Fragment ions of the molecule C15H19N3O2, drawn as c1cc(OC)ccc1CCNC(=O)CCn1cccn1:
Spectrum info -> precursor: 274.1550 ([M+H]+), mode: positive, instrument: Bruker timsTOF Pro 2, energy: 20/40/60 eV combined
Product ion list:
69.045   2
77.039   10
79.055   10
91.055   6
103.055   13
105.071   27
120.058   8
123.056   46
135.081   100
152.108   3
206.118   47
274.156   9
